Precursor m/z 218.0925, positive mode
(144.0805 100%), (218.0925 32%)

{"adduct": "[M+H]+", "formula": "C11H11N3O2", "rdbe": "8", "smiles": "Cc1c(CC(=O)O)nnn1-c1ccccc1", "instrument": "Orbitrap ID-X", "collision_energy": "NCE 20%"}
